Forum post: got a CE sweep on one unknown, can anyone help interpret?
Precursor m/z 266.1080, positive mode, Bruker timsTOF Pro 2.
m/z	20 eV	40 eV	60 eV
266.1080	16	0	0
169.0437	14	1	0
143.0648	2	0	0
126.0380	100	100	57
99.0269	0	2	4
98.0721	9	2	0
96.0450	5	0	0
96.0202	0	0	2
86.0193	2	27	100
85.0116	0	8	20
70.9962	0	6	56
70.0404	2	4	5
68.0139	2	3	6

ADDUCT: [M+H]+
FRAGMENTS: 169.0437 C7H9N2OS+; 126.0380 C6H8NS+
FORMULA: C11H15N5OS
SMILES: CCn1nncc1C(=O)NCc1nc(C)c(C)s1
